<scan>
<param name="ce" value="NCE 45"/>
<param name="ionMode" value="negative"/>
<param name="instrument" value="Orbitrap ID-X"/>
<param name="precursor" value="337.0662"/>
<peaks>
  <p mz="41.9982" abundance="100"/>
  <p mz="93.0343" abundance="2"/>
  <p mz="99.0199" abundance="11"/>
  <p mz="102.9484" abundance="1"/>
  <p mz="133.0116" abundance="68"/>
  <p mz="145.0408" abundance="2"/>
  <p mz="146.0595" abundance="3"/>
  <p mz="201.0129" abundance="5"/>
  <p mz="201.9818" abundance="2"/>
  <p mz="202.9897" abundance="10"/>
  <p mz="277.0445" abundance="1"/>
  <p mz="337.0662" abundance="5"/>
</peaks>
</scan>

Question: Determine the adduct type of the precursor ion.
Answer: [M-H]-
Question: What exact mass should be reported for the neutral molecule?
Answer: 338.0725
Question: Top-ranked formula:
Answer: C18H14N2O3S
Question: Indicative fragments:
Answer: 41.9982 = cyanate
Question: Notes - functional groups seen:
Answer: ketone; methoxy; carbamate; benzene ring; thiazole
Question: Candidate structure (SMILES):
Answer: C(=O)(c1ccccc1)c1sc(NC(=O)OC)nc1-c1ccccc1
